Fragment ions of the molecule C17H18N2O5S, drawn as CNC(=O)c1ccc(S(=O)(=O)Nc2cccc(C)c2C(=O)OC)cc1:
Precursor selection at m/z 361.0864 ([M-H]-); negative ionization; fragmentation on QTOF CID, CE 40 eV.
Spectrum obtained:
mz, int, Annotation
93.034, 14, 
134.062, 13, C8H8NO-
150.056, 16, C8H8NO2-
164.072, 27, C9H10NO2-
180.081, 9, 
182.098, 13, 
208.077, 32, 
237.104, 100, 
239.119, 11, 
265.099, 57, 
297.126, 16, 
361.088, 55, C17H17N2O5S-
CCS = 186.3
